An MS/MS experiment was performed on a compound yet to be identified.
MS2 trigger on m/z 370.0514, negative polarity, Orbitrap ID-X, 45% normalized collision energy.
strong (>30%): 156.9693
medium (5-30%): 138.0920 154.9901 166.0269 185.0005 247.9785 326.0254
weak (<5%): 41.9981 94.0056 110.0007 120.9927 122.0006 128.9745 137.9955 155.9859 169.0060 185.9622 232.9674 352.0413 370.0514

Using [M-H]-, the arithmetic 370.0514 + 1.0073 gives 371.0587 Da for M.
Accurate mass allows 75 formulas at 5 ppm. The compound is C16H18ClNO5S (-2.0 ppm, 8 rings plus double bonds).
Fragment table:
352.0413 C16H15ClNO4S-, loss of water (H2O)
326.0254 C14H13ClNO4S-, loss of C2H4O
247.9785 C8H7ClNO4S-, loss of C8H10O
154.9901 C7H4ClO2-, loss of C9H13NO3S
138.0920 C8H12NO-, loss of C8H5ClO4S
Portions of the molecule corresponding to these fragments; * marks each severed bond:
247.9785 *NS(=O)(=O)c1cc2c(cc1Cl)OCCO2
138.0920 *NC(=O)CC1CCC2CC12
Output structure O=C(CC1CCC2CC12)NS(=O)(=O)c1cc2c(cc1Cl)OCCO2, formula C16H18ClNO5S.
